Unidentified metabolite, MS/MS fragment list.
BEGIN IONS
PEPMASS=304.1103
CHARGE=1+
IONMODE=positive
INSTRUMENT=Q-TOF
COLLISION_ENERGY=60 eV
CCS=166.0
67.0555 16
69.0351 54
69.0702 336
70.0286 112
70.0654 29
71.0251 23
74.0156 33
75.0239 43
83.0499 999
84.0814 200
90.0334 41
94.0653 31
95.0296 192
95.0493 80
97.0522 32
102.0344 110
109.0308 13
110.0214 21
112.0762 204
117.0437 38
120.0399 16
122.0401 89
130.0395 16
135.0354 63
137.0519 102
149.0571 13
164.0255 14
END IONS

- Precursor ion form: [M+H]+
- Mass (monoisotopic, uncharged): 303.1019
- Formula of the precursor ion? C15H15FN3O3+
- Can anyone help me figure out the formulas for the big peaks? 137.0519 C7H6FN2+; 112.0762 C6H10NO+; 102.0344 C7H4N+; 95.0296 C6H4F+; 84.0814 C5H10N+; 83.0499 C5H7O+; 70.0286 C3H4NO+; 69.0702 C5H9+
- Which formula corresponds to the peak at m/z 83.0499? C5H7O+
- Neutral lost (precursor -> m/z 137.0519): C8H9NO3
- Best-fit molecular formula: C15H14FN3O3
- Equivalents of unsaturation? 10
- Which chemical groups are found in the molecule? imide, benzene ring, aryl fluoride
- Annotated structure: CC1C(=O)N(Cc2nc(-c3ccccc3F)no2)C(=O)C1C
